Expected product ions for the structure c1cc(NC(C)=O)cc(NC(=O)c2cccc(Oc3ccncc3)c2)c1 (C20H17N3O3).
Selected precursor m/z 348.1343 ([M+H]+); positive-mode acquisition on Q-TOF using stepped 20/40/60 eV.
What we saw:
| m/z | rel. int. |
|---|---|
| 115.055 | 5 |
| 142.066 | 6 |
| 170.061 | 18 |
| 171.069 | 20 |
| 198.056 | 11 |
| 306.125 | 37 |
| 330.125 | 5 |
| 348.136 | 100 |
Collision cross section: 181.7
